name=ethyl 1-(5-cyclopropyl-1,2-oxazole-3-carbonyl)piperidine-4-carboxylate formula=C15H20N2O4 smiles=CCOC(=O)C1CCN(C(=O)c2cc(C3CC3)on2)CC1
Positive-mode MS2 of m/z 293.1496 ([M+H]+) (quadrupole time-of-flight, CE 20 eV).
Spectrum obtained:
medium [5–30 %]: [110.061 [C6H8NO+], 128.072 [C6H10NO2+], 156.103 [C8H14NO2+], 165.067 [C8H9N2O2+], 184.098 [C9H14NO3+]]
tall [> 30 %]: [219.114 [C12H15N2O2+], 247.108 [C13H15N2O3+], 293.150 [C15H21N2O4+]]
